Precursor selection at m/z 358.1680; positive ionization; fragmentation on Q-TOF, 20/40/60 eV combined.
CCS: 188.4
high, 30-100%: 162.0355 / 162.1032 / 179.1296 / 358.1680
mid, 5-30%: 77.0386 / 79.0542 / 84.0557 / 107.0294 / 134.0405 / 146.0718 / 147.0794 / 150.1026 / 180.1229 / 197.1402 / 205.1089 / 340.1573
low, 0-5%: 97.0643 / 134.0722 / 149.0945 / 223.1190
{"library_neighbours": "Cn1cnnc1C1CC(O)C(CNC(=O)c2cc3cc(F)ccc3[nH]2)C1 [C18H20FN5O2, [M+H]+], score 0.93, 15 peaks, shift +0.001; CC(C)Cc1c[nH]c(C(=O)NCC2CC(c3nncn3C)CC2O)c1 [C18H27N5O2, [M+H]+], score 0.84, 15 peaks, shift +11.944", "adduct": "[M+H]+", "neutral_mass": "357.1601", "formula": "C18H20FN5O2", "fragments": "340.1573 C18H19FN5O+, 205.1089 C10H13N4O+, 197.1402 C9H17N4O+, 179.1296 C9H15N4+, 162.0355 C9H5FNO+, 134.0405 C8H5FN+, 84.0557 C3H6N3+, 79.0542 C6H7+", "neutral_losses": "H2O (water) to 340.1573", "smiles": "Cn1cnnc1C1CC(O)C(CNC(=O)c2cc3c(F)cccc3[nH]2)C1"}
